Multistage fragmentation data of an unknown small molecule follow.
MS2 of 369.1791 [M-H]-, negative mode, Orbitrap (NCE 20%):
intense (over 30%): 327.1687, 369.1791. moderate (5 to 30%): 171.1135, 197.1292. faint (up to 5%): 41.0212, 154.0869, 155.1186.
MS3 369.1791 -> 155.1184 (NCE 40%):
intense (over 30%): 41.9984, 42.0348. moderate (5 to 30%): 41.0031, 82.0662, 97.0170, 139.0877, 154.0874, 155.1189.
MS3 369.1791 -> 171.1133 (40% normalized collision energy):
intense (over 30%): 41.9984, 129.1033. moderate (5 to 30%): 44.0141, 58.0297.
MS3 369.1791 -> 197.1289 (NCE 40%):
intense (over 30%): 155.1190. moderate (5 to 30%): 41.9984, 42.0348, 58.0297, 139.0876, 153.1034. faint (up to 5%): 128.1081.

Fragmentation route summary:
C19H24F3N2O2- -(C11H9F3O)-> C8H15N2O-
C19H24F3N2O2- -(C11H9F3)-> C8H15N2O2-
C19H24F3N2O2- -(C9H7F3)-> C10H17N2O2-
Formula	C19H25F3N2O2
Smiles	CCC(C)C(NC(C)=O)C(=O)NC1CC(c2ccc(C(F)(F)F)cc2)C1
